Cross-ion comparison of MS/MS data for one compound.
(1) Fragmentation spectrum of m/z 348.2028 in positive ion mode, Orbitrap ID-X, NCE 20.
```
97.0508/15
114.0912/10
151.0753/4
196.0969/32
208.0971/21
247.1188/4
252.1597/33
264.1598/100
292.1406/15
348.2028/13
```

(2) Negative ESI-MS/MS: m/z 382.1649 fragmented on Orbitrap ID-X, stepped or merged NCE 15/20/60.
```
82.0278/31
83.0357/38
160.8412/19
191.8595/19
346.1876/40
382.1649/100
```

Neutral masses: 347.1955 from 348.2028 as [M+H]+; 347.1955 from 382.1649 as [M+Cl]-.
{"formula": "C17H25N5O3", "fragments": "from the [M+Cl]- precursor, 346.1876 C17H24N5O3-, 83.0357 C2H3N4-, 82.0278 C2H2N4-", "smiles": "O=C(COc1ccc(CNc2ncn[nH]2)cc1OCC)NC(C)(C)C"}
